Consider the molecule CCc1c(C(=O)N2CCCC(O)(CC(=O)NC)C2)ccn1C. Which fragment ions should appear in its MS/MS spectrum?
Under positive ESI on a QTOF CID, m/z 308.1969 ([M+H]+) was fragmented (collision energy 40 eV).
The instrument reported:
- major [over 30%]: 136.0762 [C8H10NO+]
- moderate [5 to 30%]: 93.0580 [C6H7N+], 108.0815 [C7H10N+], 121.0530 [C7H7NO+]
Ion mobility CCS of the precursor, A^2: 171.9
